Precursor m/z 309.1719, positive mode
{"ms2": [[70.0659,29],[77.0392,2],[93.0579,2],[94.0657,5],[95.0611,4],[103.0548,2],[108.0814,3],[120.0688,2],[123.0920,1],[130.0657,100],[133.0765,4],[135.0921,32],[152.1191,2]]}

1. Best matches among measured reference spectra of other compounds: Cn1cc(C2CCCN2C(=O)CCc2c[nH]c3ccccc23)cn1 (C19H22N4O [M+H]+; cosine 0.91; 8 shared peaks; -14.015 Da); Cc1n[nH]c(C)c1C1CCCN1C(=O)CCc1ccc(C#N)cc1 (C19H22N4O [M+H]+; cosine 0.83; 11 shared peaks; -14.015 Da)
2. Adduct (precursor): [M+H]+
3. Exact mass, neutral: 308.1637
4. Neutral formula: C18H20N4O
5. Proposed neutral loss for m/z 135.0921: C10H10N2O
6. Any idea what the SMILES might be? Cn1cc(C2CCCN2C(=O)Cc2c[nH]c3ccccc23)cn1
7. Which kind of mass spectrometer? Bruker timsTOF Pro 2
8. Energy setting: 40 eV
9. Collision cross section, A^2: 175.8
